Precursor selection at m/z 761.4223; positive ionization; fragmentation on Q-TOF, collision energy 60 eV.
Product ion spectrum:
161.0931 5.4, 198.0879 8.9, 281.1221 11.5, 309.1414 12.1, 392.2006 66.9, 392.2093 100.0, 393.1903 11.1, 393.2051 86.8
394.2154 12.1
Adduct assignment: [2M+Na]+. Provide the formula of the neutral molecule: C20H27N5O2. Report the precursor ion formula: C40H54N10NaO4+. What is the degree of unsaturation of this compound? 10. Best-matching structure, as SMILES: COc1ccccc1C1CCCN1C(=O)c1nnn(C2CCNCC2)c1C.
